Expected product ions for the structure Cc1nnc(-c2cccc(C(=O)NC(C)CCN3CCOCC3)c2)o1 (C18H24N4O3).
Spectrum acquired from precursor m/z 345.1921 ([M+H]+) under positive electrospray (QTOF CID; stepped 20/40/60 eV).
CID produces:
90.034 13 C6H4N+
100.076 3 C5H10NO+
118.029 13 C7H4NO+
146.024 5
159.056 16 C9H7N2O+
187.051 100 C10H7N2O2+
204.077 2 C10H10N3O2+
258.124 44 C14H16N3O2+
345.193 45 C18H25N4O3+
